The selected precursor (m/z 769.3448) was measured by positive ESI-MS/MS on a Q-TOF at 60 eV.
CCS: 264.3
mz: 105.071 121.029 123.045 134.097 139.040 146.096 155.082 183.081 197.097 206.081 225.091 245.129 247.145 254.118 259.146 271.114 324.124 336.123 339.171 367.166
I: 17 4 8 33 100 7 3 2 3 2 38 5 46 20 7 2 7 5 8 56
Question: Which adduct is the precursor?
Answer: [2M+H]+
Question: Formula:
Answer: C21H24N2O5
Question: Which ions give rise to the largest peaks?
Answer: 367.166 C21H23N2O4+; 247.145 C14H19N2O2+; 139.040 C7H7O3+
Question: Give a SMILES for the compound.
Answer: Cc1oc(CN(C)C(=O)C2CC(=O)N(CCc3ccccc3)C2)cc1C(=O)O
